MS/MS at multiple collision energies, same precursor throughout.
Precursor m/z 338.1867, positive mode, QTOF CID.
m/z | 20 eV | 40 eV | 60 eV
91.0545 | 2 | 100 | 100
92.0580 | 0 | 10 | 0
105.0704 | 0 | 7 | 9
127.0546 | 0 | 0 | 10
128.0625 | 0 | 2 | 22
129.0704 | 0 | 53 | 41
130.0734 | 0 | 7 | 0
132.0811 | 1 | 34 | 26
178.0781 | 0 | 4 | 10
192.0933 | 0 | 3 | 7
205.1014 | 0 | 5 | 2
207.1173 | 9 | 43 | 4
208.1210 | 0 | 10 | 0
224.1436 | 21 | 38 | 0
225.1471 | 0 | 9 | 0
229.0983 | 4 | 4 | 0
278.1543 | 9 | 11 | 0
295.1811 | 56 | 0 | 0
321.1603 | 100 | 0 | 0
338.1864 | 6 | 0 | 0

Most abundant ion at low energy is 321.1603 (C20H21N2O2+); at high energy it is 91.0545 (C7H7+).
{"adduct": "[M+H]+", "fragments": "321.1603 C20H21N2O2+; 295.1811 C19H23N2O+; 278.1543 C19H20NO+; 224.1436 C16H18N+; 207.1173 C16H15+; 178.0781 C14H10+; 132.0811 C9H10N+; 129.0704 C10H9+", "formula": "C20H23N3O2", "smiles": "NC(=O)NCCC(=O)N1CCc2ccccc2C1Cc1ccccc1"}
